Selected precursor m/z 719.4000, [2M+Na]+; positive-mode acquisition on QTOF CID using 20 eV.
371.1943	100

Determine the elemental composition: C19H28N2O4.
